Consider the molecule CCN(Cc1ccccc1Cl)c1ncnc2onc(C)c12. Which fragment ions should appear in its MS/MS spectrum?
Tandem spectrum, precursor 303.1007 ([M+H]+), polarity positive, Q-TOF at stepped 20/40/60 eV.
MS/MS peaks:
89.040; 10 "C7H5+" / 99.001; 6 / 125.016; 100 "C7H6Cl+" / 163.063; 2 / 272.060; 3 "C14H11ClN3O+" / 303.102; 47 "C15H16ClN4O+"
CCS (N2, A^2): 166.1
